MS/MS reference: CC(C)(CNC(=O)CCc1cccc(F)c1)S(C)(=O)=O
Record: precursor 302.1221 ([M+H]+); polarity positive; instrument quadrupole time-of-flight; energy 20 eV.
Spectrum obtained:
72.0823(0.06) [C4H10N+], 123.0612(0.14) [C8H8F+], 151.0562(0.04) [C9H8FO+], 152.0747(1.00) [C5H14NO2S+], 222.1298(0.43) [C13H17FNO+], 302.1231(0.17) [C14H21FNO3S+]
Ion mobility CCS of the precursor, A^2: 162.3
